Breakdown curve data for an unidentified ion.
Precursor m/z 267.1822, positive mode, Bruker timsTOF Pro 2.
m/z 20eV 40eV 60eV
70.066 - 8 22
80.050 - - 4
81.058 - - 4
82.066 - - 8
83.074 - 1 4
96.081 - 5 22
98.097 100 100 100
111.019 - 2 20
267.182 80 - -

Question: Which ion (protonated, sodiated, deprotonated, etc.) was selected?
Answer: [M+H]+
Question: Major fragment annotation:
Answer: 111.019 C4H3N2O2+, 98.097 C6H12N+, 96.081 C6H10N+, 70.066 C4H8N+
Question: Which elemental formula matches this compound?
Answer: C13H22N4O2
Question: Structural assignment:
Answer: CCOc1cc(C(=O)N(C)C2CCCN(C)C2)n[nH]1
